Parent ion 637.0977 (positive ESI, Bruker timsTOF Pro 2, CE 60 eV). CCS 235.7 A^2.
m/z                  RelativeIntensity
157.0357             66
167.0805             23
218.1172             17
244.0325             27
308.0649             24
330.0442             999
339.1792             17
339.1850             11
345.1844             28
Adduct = [2M+Na]+
Formula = C12H10FN5O2S
